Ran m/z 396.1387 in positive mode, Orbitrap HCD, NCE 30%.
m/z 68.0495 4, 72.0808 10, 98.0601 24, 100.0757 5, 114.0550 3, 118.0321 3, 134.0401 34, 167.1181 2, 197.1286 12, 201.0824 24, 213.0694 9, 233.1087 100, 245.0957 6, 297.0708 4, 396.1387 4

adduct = [M+H]+
neutral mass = 395.1315
formula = C18H22FN3O4S
fragments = 213.0694 C9H13N2O2S+; 197.1286 C10H17N2O2+; 134.0401 C8H5FN+; 98.0601 C5H8NO+; 72.0808 C4H10N+
smiles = COC1CC(C(=O)N2CCCC2)N(S(=O)(=O)Cc2cc(C#N)ccc2F)C1
